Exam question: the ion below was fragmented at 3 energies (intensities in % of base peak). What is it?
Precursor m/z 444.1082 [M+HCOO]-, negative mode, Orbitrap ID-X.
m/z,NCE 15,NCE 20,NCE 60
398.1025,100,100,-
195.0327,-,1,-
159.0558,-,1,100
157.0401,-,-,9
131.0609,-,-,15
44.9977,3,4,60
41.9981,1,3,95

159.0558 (C9H7N2O-) becomes the base peak at high energy, while 398.1025 (C19H17ClN5O3-) holds that role at low energy.
Q: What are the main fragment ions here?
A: 398.1025 C19H17ClN5O3-, 159.0558 C9H7N2O-, 131.0609 C8H7N2-, 41.9981 CNO-
Q: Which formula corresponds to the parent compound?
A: C19H18ClN5O3
Q: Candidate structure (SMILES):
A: NC(=O)N1CCc2cc(NC(=O)c3cc(N4CCNC4=O)ccc3Cl)ccc21
